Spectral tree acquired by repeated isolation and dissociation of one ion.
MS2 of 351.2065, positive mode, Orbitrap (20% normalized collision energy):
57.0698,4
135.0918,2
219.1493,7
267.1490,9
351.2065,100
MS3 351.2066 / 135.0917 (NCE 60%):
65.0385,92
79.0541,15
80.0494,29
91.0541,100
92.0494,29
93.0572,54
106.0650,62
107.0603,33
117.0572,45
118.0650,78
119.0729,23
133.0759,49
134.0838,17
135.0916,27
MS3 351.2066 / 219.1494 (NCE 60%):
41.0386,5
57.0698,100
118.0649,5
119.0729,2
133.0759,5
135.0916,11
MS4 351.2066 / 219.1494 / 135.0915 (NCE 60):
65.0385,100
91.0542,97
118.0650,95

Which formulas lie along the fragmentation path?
C22H27N2O2+, minus C14H16O2 gives C8H11N2+
C22H27N2O2+, minus C9H8O gives C13H19N2O+, minus C5H8O gives C8H11N2+
1. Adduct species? [M+H]+
2. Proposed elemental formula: C22H26N2O2
3. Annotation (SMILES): Cc1cccc(CC(=O)Nc2ccc3c(c2)N(C(=O)C(C)(C)C)CC3)c1
